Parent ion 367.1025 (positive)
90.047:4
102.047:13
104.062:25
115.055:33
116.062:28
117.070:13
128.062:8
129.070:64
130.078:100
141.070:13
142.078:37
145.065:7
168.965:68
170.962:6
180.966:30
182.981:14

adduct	[M+H]+
formula	C17H23BrN2O2
precursor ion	C17H24BrN2O2+
groups	amide; primary amine; benzene ring; pyrrolidine; aryl bromide
smiles	NCC1CCN(C(=O)C2(c3cccc(Br)c3)CCOCC2)C1
instrument	Bruker timsTOF Pro 2
collision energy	60 eV
ccs	175.0
